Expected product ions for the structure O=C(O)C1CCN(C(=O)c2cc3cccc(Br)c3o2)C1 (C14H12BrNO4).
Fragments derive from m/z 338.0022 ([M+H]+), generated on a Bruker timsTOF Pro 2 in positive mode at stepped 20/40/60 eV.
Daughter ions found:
88.0311:3 "C7H4+"; 124.0397:4 "C6H6NO2+"; 166.9494:47 "C7H4Br+"; 222.9394:100 "C9H4BrO2+"; 319.9920:12 "C14H11BrNO3+"; 338.0030:44 "C14H13BrNO4+"
Collision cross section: 232.7
